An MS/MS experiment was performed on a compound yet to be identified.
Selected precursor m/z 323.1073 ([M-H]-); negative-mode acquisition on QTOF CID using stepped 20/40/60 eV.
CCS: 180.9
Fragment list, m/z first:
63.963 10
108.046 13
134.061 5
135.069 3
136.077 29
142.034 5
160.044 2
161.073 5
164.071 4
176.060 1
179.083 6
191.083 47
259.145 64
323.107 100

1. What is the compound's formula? C15H20N2O4S
2. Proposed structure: CCc1nc(O)c(C(=O)N2CC(C3CS(=O)(=O)C3)C2)cc1C
